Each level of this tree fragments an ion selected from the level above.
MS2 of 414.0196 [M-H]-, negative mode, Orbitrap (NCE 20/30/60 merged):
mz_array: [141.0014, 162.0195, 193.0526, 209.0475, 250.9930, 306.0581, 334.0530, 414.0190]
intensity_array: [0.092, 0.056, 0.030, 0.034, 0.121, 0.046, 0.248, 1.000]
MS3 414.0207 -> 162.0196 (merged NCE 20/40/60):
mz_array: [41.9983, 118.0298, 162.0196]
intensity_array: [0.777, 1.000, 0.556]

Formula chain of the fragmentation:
C20H13ClNO5S- -(C12H9ClO2S)-> C8H4NO3-
FORMULA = C20H14ClNO5S
SMILES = O=C(Nc1ccccc1C(=O)O)c1cc(S(=O)(=O)c2ccccc2)ccc1Cl
